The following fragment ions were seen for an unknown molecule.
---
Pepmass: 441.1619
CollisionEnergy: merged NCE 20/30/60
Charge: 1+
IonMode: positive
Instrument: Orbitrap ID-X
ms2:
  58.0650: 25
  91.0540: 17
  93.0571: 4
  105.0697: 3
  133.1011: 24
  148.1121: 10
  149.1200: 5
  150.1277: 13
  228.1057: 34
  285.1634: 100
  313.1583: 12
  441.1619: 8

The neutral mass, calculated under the [M+H]+ assumption, is 441.1619 - 1.0073 = 440.1546 Da.
Elemental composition C21H29ClN2O4S (+2.2 ppm, RDBE 8), picked from 122 formulas within 5 ppm.
Fragment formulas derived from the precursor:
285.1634 C14H25N2O2S+, loss of C7H5ClO2
228.1057 C11H18NO2S+, loss of C10H12ClNO2
150.1277 C10H16N+, loss of C11H14ClNO4S
133.1011 C10H13+, loss of C11H17ClN2O4S
58.0650 C3H8N+, loss of C18H22ClNO4S
Parts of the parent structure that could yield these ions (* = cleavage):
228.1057 *C1C2CC3CC1CC(NS(C)(=O)=O)(C3)C2
133.1011 *C1C2CC3CC1CC(*)(C3)C2
So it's N(C(=O)C(C)(C)Oc1ccc(Cl)cc1)C1C2CC3CC1CC(NS(C)(=O)=O)(C3)C2, which fits C21H29ClN2O4S.
